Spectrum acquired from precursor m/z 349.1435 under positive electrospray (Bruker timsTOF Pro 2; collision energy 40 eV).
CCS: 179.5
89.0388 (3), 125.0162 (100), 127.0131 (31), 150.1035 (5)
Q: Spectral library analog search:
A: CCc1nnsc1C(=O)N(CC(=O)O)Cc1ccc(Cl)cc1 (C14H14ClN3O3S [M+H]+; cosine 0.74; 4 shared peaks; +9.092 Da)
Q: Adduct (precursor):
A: [M+H]+
Q: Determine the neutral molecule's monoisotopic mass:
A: 348.1353
Q: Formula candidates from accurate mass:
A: C15H26ClN2O3P (-2.1 ppm), C16H26Cl2N2O2 (-2.6 ppm), C17H21ClN4O2 (+2.6 ppm), C10H17F5N6O2 (+8.4 ppm), C22H21ClN2 (-8.9 ppm); 82 CHNOPSFCl formulas within 10 ppm
Q: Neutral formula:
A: C17H21ClN4O2
Q: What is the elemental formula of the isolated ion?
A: C17H22ClN4O2+
Q: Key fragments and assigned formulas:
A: 150.1035 C8H12N3+; 125.0162 C7H6Cl+
Q: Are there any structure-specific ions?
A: 125.0162 = chlorobenzyl
Q: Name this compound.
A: 2-[(2-chlorophenyl)methoxy]-N-{3-ethyl-5H,6H,7H,8H-[1,2,4]triazolo[4,3-a]pyridin-6-yl}acetamide
Q: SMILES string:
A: CCc1nnc2n1CC(NC(=O)COCc1ccccc1Cl)CC2
